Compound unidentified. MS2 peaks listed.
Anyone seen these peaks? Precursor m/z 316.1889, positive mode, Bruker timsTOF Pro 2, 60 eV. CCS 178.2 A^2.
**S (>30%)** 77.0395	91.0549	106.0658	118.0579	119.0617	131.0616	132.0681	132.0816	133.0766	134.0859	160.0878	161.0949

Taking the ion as [M+H]+, the neutral mass is 316.1889 - 1.0073 = 315.1816 Da.
22 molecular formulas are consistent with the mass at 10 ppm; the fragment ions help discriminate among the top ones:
C12H22FN7O2 -0.9 ppm, 67%
C13H26N5O2P -2.5 ppm, 67%
C15H21N7O +2.7 ppm, 79%
Since C15H21N7O explains more fragment intensity than any rival, it was chosen (+2.7 ppm, RDBE 9).
What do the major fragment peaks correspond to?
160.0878 C9H10N3+, loss of C6H12N4O
134.0859 C8H10N2+, loss of C7H12N5O
133.0766 C8H9N2+, loss of C7H13N5O
132.0681 C8H8N2+, loss of C7H14N5O
131.0616 C8H7N2+, loss of C7H15N5O
119.0617 C7H7N2+, loss of C8H15N5O
Which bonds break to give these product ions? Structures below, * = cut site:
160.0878 *CCC(*)c1ccc(N(C)C)nn1
So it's CCn1nncc1C(=O)N1CCCC1c1ccc(N(C)C)nn1, which fits C15H21N7O.
